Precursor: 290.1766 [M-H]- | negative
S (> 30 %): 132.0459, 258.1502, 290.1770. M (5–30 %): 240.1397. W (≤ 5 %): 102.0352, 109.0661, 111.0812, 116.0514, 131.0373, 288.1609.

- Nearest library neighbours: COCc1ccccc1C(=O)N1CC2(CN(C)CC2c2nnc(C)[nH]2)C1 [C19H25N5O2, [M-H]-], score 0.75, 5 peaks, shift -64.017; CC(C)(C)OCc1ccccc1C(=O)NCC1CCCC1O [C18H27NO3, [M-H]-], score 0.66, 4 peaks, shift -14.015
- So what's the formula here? C17H25NO3
- What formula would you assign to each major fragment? 258.1502 C16H20NO2-; 240.1397 C16H18NO-; 132.0459 C8H6NO-
- Substructures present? amide; alcohol; methoxy; benzene ring
- SMILES: COCc1ccccc1C(=O)NCC1(C)CCCCC1O
- State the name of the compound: N-[(2-hydroxy-1-methylcyclohexyl)methyl]-2-(methoxymethyl)benzamide
- MS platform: Bruker timsTOF Pro 2
- Energy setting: stepped 20/40/60 eV
- Collision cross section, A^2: 173.9
